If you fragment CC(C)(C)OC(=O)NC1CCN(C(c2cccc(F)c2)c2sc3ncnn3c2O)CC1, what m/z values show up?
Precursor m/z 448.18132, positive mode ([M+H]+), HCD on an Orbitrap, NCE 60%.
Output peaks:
55.05423;7 [C4H7+]
56.04946;12 [C3H6N+]
57.06986;4 [C4H9+]
84.08067;100 [C5H10N+]
101.10725;17 [C5H13N2+]
145.09718;13 [C6H13N2O2+]
147.02408;3
149.05100;5
152.00903;15
166.01225;14
178.99623;6
193.02309;53
220.03404;75 [C10H7FN3S+]
248.02899;39 [C11H7FN3OS+]
